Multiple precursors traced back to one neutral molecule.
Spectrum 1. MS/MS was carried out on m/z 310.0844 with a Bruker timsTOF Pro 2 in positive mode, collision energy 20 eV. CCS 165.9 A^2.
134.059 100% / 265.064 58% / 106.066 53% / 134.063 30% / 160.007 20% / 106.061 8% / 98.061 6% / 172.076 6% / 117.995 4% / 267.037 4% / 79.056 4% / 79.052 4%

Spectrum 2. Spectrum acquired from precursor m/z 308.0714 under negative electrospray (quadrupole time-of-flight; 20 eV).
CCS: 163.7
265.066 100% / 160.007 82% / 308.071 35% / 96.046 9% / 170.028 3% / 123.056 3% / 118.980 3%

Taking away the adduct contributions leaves 309.0771 from 310.0844 as [M+H]+; 309.0787 from 308.0714 as [M-H]-.
1. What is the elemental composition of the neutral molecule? C13H15N3O4S
2. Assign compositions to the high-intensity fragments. from the [M+H]+ precursor, 265.064 C12H13N2O3S+; 160.007 C5H6NO3S+; 134.059 C8H8NO+; 106.066 C7H8N+; 98.061 C5H8NO+
3. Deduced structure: Cc1noc(C)c1S(=O)(=O)NC(C(N)=O)c1ccccc1
